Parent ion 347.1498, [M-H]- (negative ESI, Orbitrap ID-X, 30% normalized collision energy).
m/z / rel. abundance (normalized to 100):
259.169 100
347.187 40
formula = C19H24O6
fragments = 259.169 C17H23O2-
rdbe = 8
class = Prenol lipids / Diterpenoids
np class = Terpenoids; Diterpenoids; Gibberellins
smiles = C1(C(=O)O)C2C3(C)C(=O)OC2(C(O)CC3O)C2CCC3CC12CC3=C
name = Gibberellin A54
